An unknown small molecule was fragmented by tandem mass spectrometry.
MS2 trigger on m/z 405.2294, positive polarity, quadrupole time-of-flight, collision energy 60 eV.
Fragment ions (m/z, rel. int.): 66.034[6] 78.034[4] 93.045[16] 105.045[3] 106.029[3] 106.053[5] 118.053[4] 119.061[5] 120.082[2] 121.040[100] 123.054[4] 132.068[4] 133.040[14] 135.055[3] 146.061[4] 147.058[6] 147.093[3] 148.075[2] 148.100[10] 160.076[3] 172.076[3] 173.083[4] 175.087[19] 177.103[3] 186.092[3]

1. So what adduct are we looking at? [M+H]+
2. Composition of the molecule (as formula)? C24H28N4O2
3. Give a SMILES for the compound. C(=O)(c1ccc(NCC2CC2)nc1)N1CCC(c2c[nH]c3ccc(OC)cc23)CC1
